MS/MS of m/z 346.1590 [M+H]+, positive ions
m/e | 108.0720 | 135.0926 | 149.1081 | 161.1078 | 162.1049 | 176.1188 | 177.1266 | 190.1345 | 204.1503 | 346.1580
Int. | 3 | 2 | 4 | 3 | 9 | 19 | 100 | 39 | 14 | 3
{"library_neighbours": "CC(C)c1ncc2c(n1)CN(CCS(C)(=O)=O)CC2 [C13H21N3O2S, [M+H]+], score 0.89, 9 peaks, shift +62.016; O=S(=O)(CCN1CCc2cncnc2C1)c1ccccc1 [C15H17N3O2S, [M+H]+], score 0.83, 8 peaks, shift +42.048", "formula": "C18H23N3O2S", "fragments": "204.1503 C12H18N3+; 190.1345 C11H16N3+; 176.1188 C10H14N3+; 149.1081 C9H13N2+", "smiles": "O=S(=O)(CCN1CCc2cnc(C(C)C)nc2C1)c1ccccc1", "instrument": "Bruker timsTOF Pro 2", "collision_energy": "40 eV", "ccs": "186.0"}
